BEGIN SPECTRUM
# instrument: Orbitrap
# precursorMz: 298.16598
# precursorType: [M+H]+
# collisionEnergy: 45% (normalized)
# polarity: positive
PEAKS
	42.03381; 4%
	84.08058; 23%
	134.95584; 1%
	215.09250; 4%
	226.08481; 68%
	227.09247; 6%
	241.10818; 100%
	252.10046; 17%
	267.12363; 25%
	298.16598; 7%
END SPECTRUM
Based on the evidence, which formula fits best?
C16H19N5O
Index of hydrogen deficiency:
10
Canonical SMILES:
CN1CCN(c2cc3c(nn2)Oc2ccccc2N3C)CC1
What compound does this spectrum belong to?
Pipofezine
